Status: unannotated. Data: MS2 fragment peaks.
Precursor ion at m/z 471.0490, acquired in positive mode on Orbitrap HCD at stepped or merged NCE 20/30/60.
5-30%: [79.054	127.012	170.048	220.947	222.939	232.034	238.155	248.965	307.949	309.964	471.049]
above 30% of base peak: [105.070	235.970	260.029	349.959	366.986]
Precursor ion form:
[M+H]+
Molecular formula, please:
C21H19BrN4O2S
Best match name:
2-{[5-(5-bromo-1-benzofuran-2-yl)-4-methyl-4H-1,2,4-triazol-3-yl]sulfanyl}-N-(1-phenylethyl)acetamide
What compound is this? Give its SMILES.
CC(NC(=O)CSc1nnc(-c2cc3cc(Br)ccc3o2)n1C)c1ccccc1
